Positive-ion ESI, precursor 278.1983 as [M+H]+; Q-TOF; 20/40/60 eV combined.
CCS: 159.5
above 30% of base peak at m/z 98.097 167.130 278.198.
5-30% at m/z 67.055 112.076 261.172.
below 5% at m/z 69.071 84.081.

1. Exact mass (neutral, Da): 277.1903
2. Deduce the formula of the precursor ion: C14H24N5O+
3. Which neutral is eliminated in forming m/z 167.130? C6H9NO
4. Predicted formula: C14H23N5O
5. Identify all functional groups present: amide, primary amine, piperidine
6. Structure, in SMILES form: NC1CCC(C(=O)N2CCCC(Cn3cncn3)C2)C1
